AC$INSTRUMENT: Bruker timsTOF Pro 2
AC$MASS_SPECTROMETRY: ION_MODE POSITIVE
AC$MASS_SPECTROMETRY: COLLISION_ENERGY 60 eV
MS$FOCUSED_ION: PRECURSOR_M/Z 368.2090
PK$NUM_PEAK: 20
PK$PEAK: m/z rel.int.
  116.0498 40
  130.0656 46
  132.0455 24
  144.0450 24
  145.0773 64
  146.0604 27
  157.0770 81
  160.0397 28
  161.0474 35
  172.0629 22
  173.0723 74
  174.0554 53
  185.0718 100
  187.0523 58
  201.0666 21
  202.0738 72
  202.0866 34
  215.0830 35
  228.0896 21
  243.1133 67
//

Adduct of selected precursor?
[M+H]+
What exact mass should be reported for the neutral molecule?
367.2008
Can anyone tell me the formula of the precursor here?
C20H26N5O2+
Which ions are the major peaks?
243.1133 C14H15N2O2+, 185.0718 C11H9N2O+, 173.0723 C10H9N2O+, 157.0770 C10H9N2+, 145.0773 C9H9N2+
Peak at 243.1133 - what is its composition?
C14H15N2O2+
Neutral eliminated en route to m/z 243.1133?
C6H11N3
Identify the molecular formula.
C20H25N5O2
RDBE:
11
Functional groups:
secondary amine, benzene ring, pyrazole
Enter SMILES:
Cc1cnn(CCNCc2cn(C)nc2-c2ccc3c(c2)OCCCO3)c1
